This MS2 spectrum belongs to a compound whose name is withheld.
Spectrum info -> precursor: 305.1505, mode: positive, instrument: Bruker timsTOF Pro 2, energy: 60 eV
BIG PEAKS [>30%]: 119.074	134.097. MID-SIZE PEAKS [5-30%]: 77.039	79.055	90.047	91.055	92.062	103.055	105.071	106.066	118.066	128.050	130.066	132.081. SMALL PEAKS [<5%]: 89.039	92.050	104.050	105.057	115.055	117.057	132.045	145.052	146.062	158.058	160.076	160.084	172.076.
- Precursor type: [M+H]+
- Which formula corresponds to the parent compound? C16H20N2O4
- What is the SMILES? CCc1ccc(N2CC(C(=O)NCC(=O)OC)CC2=O)cc1
